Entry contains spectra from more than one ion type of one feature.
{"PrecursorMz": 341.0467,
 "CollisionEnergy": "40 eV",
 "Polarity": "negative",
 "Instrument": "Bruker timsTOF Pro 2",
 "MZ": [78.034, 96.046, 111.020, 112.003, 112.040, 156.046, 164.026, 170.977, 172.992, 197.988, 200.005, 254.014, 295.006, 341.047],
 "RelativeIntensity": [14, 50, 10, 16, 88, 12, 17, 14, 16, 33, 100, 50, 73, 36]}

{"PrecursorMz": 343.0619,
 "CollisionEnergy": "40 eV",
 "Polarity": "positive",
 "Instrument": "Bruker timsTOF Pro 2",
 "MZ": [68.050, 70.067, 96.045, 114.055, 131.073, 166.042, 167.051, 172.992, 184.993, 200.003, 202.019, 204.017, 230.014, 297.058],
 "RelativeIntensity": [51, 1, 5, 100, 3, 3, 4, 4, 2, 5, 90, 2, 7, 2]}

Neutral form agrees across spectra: 342.0540 from 341.0467 as [M-H]-; 342.0546 from 343.0619 as [M+H]+.
FORMULA	C15H16Cl2N2O3
FRAGMENTS	from the [M-H]- precursor, 295.006 C13H9Cl2N2O2-, 254.014 C12H10Cl2NO-, 200.005 C9H8Cl2N-, 112.040 C5H6NO2-, 96.046 C5H6NO-
SMILES	O=C(O)C1CCC(C(=O)N2CCc3ccc(Cl)c(Cl)c3C2)N1
